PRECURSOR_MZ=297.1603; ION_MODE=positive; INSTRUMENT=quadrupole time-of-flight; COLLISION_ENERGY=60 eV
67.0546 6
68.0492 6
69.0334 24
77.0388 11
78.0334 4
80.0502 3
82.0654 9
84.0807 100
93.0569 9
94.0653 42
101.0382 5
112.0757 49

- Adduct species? [M+H]+
- Formulas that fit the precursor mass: C18H20N2O2 (+1.8 ppm), C8H18F2N8O2 (+3.2 ppm), C15H24N2O2S (-9.5 ppm); 24 CHNOPSFCl formulas within 10 ppm
- Which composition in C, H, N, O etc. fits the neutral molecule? C18H20N2O2
- Identify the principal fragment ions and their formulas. 112.0757 C6H10NO+; 94.0653 C6H8N+; 93.0569 C6H7N+; 84.0807 C5H10N+; 82.0654 C5H8N+; 77.0388 C6H5+; 69.0334 C4H5O+; 68.0492 C4H6N+
- Which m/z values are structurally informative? 84.0807 = tetrahydropyridinium (piperidine type); 77.0388 = phenyl
- Ring/double-bond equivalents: 10
- Moieties: amide, benzene ring, piperidine, alkyne
- Predicted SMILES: C#Cc1cccc(NC(=O)C2CCN(C(=O)C3CC3)CC2)c1
